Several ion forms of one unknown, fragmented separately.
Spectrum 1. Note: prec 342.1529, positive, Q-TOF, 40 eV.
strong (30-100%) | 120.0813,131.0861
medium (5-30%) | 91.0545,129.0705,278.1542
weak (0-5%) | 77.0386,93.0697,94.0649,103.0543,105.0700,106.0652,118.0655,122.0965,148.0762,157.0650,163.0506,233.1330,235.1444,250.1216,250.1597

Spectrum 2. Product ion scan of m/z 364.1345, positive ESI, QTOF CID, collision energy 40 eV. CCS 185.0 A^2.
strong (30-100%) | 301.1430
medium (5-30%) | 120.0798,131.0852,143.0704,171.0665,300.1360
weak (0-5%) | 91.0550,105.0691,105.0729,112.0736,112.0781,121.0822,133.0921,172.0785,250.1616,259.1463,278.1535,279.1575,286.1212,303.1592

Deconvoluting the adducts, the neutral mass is 341.1456 from 342.1529 as [M+H]+, 341.1453 from 364.1345 as [M+Na]+.
{"formula": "C20H23NO2S", "fragments": "from the [M+Na]+ precursor, 301.1430 C19H20NNaO+, 300.1360 C19H19NNaO+, 171.0665 C9H10NNaO+, 143.0704 C8H10NNa+, 120.0798 C8H10N+", "name": "N-[3-(methanesulfinylmethyl)-2-methylphenyl]-1,2,3,4-tetrahydronaphthalene-1-carboxamide", "smiles": "C1CCC(C(=O)Nc2cccc(CS(C)=O)c2C)c2ccccc21"}
